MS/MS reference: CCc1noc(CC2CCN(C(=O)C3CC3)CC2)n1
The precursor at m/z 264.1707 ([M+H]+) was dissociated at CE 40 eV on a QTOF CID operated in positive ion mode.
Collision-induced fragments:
mz[82.065] = 100
mz[196.145] = 30
mz[69.034] = 18
mz[126.092] = 14
mz[83.049] = 14
mz[81.069] = 9
mz[179.118] = 6
mz[80.049] = 5
mz[79.054] = 4
mz[69.009] = 3
mz[96.081] = 2
CCS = 162.9
